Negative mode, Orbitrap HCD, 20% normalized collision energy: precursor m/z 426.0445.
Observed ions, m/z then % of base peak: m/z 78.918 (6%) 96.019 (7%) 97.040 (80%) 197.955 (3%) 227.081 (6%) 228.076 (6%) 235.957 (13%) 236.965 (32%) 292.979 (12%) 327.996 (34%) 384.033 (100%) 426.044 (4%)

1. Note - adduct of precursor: [M-H]-
2. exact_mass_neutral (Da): 427.0532
3. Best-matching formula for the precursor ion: C20H17BrN3O3-
4. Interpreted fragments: 384.033 C18H15BrN3O2-, 327.996 C16H11BrNO2-, 236.965 C9H6BrN2O-, 235.957 C9H5BrN2O-, 97.040 C4H5N2O-
5. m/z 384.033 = C18H15BrN3O2-
6. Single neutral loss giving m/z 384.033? C2H2O
7. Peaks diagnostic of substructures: 78.918 = bromide
8. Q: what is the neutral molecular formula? C20H18BrN3O3
9. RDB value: 13
10. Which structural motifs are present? amide; benzene ring; aryl bromide
11. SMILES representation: Cc1cc(NC(=O)C(Cc2ccccc2)NC(=O)c2cccc(Br)c2)no1
